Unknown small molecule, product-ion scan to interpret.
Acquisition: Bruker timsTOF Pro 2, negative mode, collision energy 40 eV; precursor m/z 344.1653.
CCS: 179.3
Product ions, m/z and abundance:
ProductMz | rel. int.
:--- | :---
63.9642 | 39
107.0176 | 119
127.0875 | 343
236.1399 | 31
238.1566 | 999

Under [M-H]-, neutral M equals 344.1653 + 1.0073 = 345.1726 Da.
Of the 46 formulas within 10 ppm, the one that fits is C15H27N3O4S (+1.0 ppm, RDBE 4).
Going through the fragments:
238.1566 C12H20N3O2-, loss of C3H6O2S
236.1399 C12H18N3O2-, loss of C3H8O2S
127.0875 C6H11N2O-, loss of C9H15NO3S
107.0176 C3H7O2S-, loss of C12H19N3O2
63.9642 O2S-, loss of C15H26N3O2
Portions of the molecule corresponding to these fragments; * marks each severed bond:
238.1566 *N1CCCCC1C(=O)NCCC1CCC(=O)N1
236.1399 *N1CCCCC1C(=O)NCCC1CCC(=O)N1
127.0875 *NCCC1CCC(=O)N1
107.0176 *S(=O)(=O)CCC
Our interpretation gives N-[2-(5-oxopyrrolidin-2-yl)ethyl]-1-(propane-1-sulfonyl)piperidine-2-carboxamide (C15H27N3O4S): CCCS(=O)(=O)N1CCCCC1C(=O)NCCC1CCC(=O)N1
